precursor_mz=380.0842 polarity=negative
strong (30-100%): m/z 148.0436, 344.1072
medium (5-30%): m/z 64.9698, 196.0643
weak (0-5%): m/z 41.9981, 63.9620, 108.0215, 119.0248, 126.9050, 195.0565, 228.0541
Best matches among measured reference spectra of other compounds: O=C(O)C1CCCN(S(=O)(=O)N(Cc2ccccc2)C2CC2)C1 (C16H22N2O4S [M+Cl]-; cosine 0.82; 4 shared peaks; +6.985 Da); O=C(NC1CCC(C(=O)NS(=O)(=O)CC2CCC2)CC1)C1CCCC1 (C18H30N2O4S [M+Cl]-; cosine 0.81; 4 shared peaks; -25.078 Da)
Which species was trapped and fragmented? [M+Cl]-
Best-fit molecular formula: C17H19N3O3S
Note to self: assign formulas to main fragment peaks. 344.1072 C17H18N3O3S-, 148.0436 C5H10NO2S-, 64.9698 HO2S-
What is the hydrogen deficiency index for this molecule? 10
Proposed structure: O=C(Nc1cccnc1)c1cccc(S(=O)(=O)N2CCCCC2)c1
Common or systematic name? 3-(piperidin-1-ylsulfonyl)-N-(pyridin-3-yl)benzamide
Instrument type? Orbitrap ID-X, MSn scans merged into one pseudo-MS2
Energy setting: merged NCE 15/20/40/60
